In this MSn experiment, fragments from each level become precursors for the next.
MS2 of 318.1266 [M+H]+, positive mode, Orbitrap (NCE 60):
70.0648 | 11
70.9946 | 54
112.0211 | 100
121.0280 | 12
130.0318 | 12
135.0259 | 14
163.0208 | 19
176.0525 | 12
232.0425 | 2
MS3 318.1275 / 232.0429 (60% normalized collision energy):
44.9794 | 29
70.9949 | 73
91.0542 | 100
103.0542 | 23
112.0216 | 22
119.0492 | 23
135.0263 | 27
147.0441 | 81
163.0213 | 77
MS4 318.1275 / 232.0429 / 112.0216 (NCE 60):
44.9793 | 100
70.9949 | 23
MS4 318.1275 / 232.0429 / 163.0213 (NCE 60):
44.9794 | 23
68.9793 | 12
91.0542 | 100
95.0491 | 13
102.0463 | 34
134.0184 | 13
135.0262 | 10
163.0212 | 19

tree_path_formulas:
C16H20N3O2S+, minus C4H10N2 gives C12H10NO2S+, minus C7H4O2 gives C5H6NS+
FORMULA	C16H19N3O2S
SMILES	Cc1nc(COc2cccc(C(=O)NC3CCNC3)c2)cs1
